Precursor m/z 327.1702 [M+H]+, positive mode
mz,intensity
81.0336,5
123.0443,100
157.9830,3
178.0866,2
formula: C19H22N2O3
smiles: Cc1cc(C(=O)N2CCCC(C(=O)Nc3ccccc3)C2)c(C)o1
name: 1-(2,5-dimethylfuran-3-carbonyl)-N-phenylpiperidine-3-carboxamide
instrument: Bruker timsTOF Pro 2
collision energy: 40 eV
ccs: 180.2
